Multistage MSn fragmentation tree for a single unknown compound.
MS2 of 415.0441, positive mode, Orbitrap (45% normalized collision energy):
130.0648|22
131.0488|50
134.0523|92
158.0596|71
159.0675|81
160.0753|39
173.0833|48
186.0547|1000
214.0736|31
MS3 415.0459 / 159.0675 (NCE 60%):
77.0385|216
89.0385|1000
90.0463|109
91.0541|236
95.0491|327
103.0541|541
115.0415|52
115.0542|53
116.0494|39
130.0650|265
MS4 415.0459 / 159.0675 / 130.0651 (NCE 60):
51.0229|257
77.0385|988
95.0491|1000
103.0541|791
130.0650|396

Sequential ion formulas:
C20H17BrFN2O2+, minus C10H8BrFNO gives C10H9NO+, minus CHO gives C9H8N+
ADDUCT: [M+H]+
FORMULA: C20H16BrFN2O2
SMILES: c1cccc2c(C(=O)NC3CC3c3ccc(Br)c(F)c3)cn(C)c(=O)c12
